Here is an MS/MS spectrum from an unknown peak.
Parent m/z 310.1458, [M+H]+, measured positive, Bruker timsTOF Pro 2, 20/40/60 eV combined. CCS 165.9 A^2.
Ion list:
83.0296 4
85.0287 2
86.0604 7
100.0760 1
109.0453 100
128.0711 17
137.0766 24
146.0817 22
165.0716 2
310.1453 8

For [M+H]+ the neutral molecule weighs 310.1458 - 1.0073 = 309.1385.
Elemental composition C16H20FNO4 (+2.9 ppm, RDBE 7), picked from 29 formulas within 10 ppm.
Proposed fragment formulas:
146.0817 C6H12NO3+, loss of C10H9FO
137.0766 C9H10F+, loss of C7H11NO4
128.0711 C6H10NO2+, loss of C10H11FO2
109.0453 C7H6F+, loss of C9H15NO4; fluorobenzyl
86.0604 C4H8NO+, loss of C12H13FO3
The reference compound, c1ccc(CC(C)C(=O)N2CCOC(CC(=O)O)C2)cc1F, has the formula C16H20FNO4.
